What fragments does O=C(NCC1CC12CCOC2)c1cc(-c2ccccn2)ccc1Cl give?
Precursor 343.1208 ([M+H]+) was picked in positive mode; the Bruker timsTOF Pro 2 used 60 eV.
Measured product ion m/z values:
tall, 30-100%:
188.027 / 153.058
medium, 5-30%:
77.038 / 91.054 / 152.050
short, 0-5%:
216.020
Ion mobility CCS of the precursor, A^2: 176.0
